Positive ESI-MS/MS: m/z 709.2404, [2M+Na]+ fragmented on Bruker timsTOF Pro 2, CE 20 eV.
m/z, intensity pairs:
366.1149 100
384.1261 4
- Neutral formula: C16H22FNO4S
